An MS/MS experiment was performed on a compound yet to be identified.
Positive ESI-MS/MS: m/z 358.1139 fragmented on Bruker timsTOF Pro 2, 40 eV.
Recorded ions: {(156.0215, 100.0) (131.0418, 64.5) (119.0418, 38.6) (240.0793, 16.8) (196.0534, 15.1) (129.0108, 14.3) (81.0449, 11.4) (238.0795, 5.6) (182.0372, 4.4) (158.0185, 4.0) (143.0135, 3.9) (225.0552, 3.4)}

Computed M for [M+H]+: 358.1139 - 1.0073 = 357.1066
formula_candidates=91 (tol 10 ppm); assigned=C16H18ClF2N3O2; error=+3.0 ppm; rdbe=8
Annotated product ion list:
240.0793 C12H15ClNO2+, loss of C4H4F2N2
225.0552 C11H12ClNO2+, loss of C5H7F2N2
182.0372 C9H9ClNO+, loss of C7H10F2N2O
156.0215 C7H7ClNO+, loss of C9H12F2N2O
131.0418 C5H5F2N2+, loss of C11H14ClNO2
119.0418 C4H5F2N2+, loss of C12H14ClNO2
81.0449 C4H5N2+, loss of C12H14ClF2NO2
Putative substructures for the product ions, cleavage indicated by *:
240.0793 *CNc1cc(Cl)ccc1OCC1CCCO1
225.0552 *Nc1cc(Cl)ccc1OCC1CCCO1
131.0418 *Cc1nccn1C(F)F
119.0418 *c1nccn1C(F)F
Compound: 5-chloro-N-{[1-(difluoromethyl)-1H-imidazol-2-yl]methyl}-2-[(oxolan-2-yl)methoxy]aniline. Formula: C16H18ClF2N3O2. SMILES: FC(F)n1ccnc1CNc1cc(Cl)ccc1OCC1CCCO1.
